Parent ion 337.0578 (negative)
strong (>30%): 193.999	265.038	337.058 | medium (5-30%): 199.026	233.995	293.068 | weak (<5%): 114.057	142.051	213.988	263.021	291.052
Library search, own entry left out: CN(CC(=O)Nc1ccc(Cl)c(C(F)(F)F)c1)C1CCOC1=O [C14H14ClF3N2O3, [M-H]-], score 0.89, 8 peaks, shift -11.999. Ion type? [M-H]-. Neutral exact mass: 338.0645. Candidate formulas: C13H14ClF3N2O3 (+1.7 ppm), C11H19ClF3O4P (-3.2 ppm), C12H19Cl2F3O3 (-3.7 ppm), C15H13F2N2O3P (+5.6 ppm); 107 CHNOPSFCl formulas within 10 ppm. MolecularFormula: C13H14ClF3N2O3. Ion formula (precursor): C13H13ClF3N2O3-. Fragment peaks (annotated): 293.068 C12H13ClF3N2O-, 233.995 C9H4ClF3NO-, 193.999 C7H4ClF3N-. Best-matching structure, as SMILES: CC(C(=O)O)N(C)CC(=O)Nc1ccc(Cl)c(C(F)(F)F)c1. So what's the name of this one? 2-[({[4-chloro-3-(trifluoromethyl)phenyl]carbamoyl}methyl)(methyl)amino]propanoic acid. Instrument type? Bruker timsTOF Pro 2. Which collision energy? 20/40/60 eV combined. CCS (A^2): 170.7.
